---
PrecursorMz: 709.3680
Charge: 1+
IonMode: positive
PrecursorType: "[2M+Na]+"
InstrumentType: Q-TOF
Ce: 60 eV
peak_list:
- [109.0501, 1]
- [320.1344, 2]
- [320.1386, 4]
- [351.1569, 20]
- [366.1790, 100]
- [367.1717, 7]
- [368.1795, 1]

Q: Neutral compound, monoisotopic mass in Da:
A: 343.1896
Q: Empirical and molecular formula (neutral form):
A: C19H25N3O3
Q: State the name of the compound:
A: [(3R,4R)-1-(5-methoxy-1,3-dimethyl-1H-pyrazole-4-carbonyl)-4-phenylpiperidin-3-yl]methanol
Q: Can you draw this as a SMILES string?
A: COc1c(C(=O)N2CCC(c3ccccc3)C(CO)C2)c(C)nn1C
